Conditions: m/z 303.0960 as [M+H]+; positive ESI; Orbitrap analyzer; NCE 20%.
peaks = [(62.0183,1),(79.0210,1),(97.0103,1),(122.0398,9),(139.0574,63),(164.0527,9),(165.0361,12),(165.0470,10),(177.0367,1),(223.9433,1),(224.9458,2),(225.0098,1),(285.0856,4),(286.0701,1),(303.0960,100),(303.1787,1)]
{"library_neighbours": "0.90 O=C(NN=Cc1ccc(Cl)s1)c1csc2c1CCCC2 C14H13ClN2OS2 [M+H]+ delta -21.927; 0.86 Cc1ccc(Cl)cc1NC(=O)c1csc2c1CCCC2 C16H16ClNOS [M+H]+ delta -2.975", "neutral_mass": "302.0889", "formula": "C16H15FN2OS", "fragments": "285.0856 C16H14FN2S+; 165.0361 C9H9OS+; 164.0527 C9H10NS+; 139.0574 C8H11S+; 122.0398 C7H5FN+", "rdbe": "10", "smiles": "O=C(NN=Cc1cccc(F)c1)c1csc2c1CCCC2"}
